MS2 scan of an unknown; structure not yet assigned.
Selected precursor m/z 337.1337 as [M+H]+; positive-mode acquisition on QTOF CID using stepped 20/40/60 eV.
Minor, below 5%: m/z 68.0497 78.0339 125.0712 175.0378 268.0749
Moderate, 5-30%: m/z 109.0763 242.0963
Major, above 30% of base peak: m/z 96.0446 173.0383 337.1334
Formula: C15H20N4O3S
Smiles: Cc1nn(C)c(C)c1S(=O)(=O)N1CCC(Oc2cccnc2)C1
